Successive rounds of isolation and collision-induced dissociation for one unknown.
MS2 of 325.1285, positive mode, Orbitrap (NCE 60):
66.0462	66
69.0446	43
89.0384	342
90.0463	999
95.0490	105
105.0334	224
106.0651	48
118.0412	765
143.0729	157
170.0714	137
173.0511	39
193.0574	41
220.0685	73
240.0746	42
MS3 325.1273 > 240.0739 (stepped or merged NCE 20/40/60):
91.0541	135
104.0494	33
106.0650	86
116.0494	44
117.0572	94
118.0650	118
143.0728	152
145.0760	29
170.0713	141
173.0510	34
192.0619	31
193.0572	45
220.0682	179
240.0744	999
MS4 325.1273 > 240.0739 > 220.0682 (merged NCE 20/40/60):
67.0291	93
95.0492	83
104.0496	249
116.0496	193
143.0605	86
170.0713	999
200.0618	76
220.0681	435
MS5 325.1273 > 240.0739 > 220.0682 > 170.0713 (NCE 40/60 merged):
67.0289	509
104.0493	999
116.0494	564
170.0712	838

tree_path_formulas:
C15H16F3N4O+ -(C4H7NO)-> C11H9F3N3+ -(FH)-> C11H8F2N3+ -(CF2)-> C10H8N3+
adduct: [M+H]+
formula: C15H15F3N4O
smiles: c1cc(Cn2cc(N)c(C(F)(F)F)n2)ccc1C(=O)NC1CC1
